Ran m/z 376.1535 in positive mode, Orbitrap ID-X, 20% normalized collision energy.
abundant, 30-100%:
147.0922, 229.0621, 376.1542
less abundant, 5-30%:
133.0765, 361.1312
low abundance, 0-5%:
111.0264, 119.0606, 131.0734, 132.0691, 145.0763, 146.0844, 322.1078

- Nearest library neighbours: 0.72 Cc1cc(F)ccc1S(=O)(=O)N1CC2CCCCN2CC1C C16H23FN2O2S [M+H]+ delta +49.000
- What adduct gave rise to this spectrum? [M]+
- Formula: C21H20N4O3
- Calculated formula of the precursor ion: C21H20N4O3+
- Fragmentation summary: 361.1312 C20H17N4O3+, 229.0621 C12H9N2O3+, 147.0922 C9H11N2+
- Structure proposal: c1c(C(=O)OC)nn(-c2ccccc2)c1C(=O)N1CCN(C)c2ccccc21
